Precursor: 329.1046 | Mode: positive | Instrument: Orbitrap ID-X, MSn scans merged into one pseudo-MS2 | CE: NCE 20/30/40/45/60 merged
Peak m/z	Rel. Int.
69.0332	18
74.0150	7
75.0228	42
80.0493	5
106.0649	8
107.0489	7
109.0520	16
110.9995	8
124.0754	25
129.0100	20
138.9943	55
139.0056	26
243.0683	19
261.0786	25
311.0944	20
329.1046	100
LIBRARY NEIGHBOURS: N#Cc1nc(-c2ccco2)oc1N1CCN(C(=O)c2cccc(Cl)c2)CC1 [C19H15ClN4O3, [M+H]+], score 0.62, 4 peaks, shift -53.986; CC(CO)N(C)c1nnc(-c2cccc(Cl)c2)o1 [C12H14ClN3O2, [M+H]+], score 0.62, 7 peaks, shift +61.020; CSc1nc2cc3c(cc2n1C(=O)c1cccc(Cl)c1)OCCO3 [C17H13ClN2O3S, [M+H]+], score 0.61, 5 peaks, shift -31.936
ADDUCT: [M+H]+
CANDIDATE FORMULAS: C9H21N4O5PS (+0.9 ppm), C13H22F2O3S2 (-1.6 ppm), C18H17ClN2O2 (-1.6 ppm), C10H19Cl2FN6O (-2.5 ppm), C13H14F2N4O4 (-3.0 ppm); 32 CHNOPSFCl formulas within 5 ppm
FORMULA: C18H17ClN2O2
FRAGMENTS: 261.0786 C14H14ClN2O+, 138.9943 C7H4ClO+, 75.0228 C6H3+
RDBE: 11
SMILES: Cc1c(NC(=O)c2cccc(Cl)c2)cccc1NC(=O)C1CC1
NAME: 3-chloro-N-{3-[(cyclopropylcarbonyl)amino]-2-methylphenyl}benzamide
